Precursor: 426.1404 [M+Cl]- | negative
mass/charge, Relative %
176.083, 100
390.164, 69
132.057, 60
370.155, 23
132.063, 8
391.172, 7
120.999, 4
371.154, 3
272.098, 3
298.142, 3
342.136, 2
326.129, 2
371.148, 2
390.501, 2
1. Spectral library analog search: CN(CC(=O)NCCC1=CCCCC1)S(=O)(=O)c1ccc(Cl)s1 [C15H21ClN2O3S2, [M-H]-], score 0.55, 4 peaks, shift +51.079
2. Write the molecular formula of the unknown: C20H23F2N3O3
3. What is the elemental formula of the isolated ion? C20H23ClF2N3O3-
4. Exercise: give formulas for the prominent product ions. 390.164 C20H22F2N3O3-, 176.083 C9H10N3O-, 132.057 C7H6N3-
5. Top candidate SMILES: CC1Cc2c(C(=O)NC3(c4ccc(F)cc4F)CCOCC3)n[nH]c2C(C)O1
6. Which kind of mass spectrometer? Bruker timsTOF Pro 2
7. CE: 20/40/60 eV combined
8. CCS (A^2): 201.7
